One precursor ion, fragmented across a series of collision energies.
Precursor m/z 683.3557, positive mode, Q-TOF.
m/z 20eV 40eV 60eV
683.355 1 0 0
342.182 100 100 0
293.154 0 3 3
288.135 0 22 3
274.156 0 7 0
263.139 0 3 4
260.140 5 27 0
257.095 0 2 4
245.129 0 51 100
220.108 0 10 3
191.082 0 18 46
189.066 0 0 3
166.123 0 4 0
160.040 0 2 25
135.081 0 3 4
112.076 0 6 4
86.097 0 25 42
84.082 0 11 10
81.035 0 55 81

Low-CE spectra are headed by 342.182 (C19H24N3O3+); high-CE spectra are headed by 245.129 (C14H17N2O2+).
Question: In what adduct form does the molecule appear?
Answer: [2M+H]+
Question: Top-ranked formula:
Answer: C19H23N3O3
Question: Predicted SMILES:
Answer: CN(C(=O)NCc1cccc(C(=O)NCc2ccco2)c1)C1CCC1
